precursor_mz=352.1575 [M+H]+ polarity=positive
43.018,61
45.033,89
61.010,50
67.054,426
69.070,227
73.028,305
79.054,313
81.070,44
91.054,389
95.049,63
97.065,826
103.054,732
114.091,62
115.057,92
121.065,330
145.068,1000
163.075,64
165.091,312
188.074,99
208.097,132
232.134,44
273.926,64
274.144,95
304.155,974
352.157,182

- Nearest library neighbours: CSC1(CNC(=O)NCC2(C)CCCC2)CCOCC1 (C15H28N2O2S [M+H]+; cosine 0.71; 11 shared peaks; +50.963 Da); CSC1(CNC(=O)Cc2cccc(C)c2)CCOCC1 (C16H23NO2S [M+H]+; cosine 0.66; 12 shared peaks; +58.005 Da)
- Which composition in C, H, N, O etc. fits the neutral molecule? C18H25NO4S
- Peak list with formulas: 304.155 C17H22NO4+; 145.068 C7H13OS+; 97.065 C6H9O+
- In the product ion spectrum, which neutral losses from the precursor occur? CH4S (methanethiol) to 304.155
- Diagnostic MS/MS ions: 91.054 = benzyl/tropylium
- Write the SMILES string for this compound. CSC1(CNC(=O)C2OCCOC2c2ccccc2)CCOCC1
- Instrument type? Orbitrap ID-X
- Energy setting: merged NCE 15/20/60
